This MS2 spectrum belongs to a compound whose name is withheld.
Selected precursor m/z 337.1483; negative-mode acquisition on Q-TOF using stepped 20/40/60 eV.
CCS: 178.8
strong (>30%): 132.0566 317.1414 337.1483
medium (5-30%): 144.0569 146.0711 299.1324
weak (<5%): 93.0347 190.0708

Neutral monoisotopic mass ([M-H]-): 337.1483 + 1.0073 = 338.1556 Da
There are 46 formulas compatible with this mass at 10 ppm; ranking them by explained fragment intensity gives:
C16H20F2N4O2 +0.4 ppm, 100%
C14H25F2N2O3P -4.5 ppm, 100%
C12H16F2N10 +8.4 ppm, 100%
Coverage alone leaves C16H20F2N4O2 and C12H16F2N10 tied. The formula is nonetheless C16H20F2N4O2 (+0.4 ppm, RDBE 8).
With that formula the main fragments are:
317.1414 C16H18FN4O2-, loss of hydrogen fluoride (FH)
146.0711 C8H8N3-, loss of C8H11F2NO2
144.0569 C8H6N3-, loss of C8H13F2NO2
132.0566 C7H6N3-, loss of C9H13F2NO2
The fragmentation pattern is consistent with Cc1nn(CC(=O)NCC2(O)CCC(F)(F)CC2)c2ncccc12, formula C16H20F2N4O2.
